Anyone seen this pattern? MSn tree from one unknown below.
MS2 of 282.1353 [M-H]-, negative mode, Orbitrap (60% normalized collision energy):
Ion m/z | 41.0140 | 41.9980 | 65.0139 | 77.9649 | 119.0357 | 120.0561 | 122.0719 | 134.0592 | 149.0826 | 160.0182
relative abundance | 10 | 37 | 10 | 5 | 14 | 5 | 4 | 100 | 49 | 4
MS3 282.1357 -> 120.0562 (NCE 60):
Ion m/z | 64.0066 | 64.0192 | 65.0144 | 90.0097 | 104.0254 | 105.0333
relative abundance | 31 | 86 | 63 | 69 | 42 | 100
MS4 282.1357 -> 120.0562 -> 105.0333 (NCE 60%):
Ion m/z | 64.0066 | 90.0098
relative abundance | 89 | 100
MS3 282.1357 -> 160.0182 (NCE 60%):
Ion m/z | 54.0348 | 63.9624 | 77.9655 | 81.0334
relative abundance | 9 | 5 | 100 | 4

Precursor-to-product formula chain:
C15H16N5O- -(C9H10N2O)-> C6H6N3- -(CH3)-> C5H3N3-
Which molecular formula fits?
C15H17N5O
What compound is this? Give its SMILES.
CCc1nn(C)c2n[nH]c(NC(=O)c3ccc(C)cc3)c12
